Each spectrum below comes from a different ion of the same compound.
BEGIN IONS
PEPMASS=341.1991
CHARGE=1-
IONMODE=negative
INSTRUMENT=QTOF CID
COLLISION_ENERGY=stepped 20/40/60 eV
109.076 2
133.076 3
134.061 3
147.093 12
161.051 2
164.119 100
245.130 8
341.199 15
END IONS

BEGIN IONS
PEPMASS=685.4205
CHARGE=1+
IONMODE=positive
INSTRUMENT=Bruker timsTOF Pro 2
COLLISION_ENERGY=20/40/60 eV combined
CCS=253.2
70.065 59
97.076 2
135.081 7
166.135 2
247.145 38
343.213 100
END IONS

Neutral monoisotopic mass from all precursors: 342.2064 from 341.1991 as [M-H]-; 342.2066 from 685.4205 as [2M+H]+.
Best-fit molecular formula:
C19H26N4O2
Annotated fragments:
from the [2M+H]+ precursor, 343.213 C19H27N4O2+; 247.145 C14H19N2O2+; 135.081 C9H11O+; 70.065 C4H8N+
Proposed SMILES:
[nH]1nc(C)c(C2CCCN2C(=O)NCc2ccc(OC)c(C)c2)c1C
